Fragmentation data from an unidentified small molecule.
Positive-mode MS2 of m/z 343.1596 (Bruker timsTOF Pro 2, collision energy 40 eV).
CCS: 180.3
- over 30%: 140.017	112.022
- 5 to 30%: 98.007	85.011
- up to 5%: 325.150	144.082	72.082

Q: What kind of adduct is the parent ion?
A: [M+H]+
Q: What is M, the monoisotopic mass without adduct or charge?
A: 342.1514
Q: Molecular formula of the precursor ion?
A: C18H23N4OS+
Q: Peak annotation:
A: 140.017 C6H6NOS+, 112.022 C5H6NS+, 98.007 C4H4NS+
Q: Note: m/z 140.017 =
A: C6H6NOS+
Q: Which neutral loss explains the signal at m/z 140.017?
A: C12H17N3
Q: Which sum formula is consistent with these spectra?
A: C18H22N4OS
Q: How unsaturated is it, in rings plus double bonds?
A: 10
Q: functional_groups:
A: amide, tertiary amine, benzene ring, indole, thiazole
Q: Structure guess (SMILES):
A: CN(C)CCn1ccc2ccc(NC(=O)CCc3cscn3)cc21
